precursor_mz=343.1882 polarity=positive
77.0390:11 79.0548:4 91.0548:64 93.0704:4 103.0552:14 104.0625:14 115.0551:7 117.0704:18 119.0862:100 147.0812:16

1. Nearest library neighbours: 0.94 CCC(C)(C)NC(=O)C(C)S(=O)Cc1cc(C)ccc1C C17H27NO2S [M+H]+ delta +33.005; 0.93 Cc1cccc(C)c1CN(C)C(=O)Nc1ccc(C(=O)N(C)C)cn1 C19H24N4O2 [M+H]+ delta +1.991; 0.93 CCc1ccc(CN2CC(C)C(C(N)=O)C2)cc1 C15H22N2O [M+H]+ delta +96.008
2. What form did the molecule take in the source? [M+H]+
3. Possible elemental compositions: C17H22N6O2 (+1.5 ppm), C16H26F4O3 (-2.6 ppm), C17H30N2OS2 (+2.8 ppm), C19H31ClOS (+7.3 ppm); 46 CHNOPSFCl formulas within 10 ppm
4. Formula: C17H22N6O2
5. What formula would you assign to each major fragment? 147.0812 C10H11O+, 119.0862 C9H11+, 117.0704 C9H9+, 115.0551 C9H7+, 104.0625 C8H8+, 103.0552 C8H7+, 77.0390 C6H5+
6. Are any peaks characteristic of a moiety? 77.0390 = phenyl
7. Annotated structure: Cc1cc(C)c(C(=O)N2CCN(C(=O)Cn3cnnn3)CC2)c(C)c1
8. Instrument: Bruker timsTOF Pro 2
9. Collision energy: 60 eV
10. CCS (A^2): 182.4
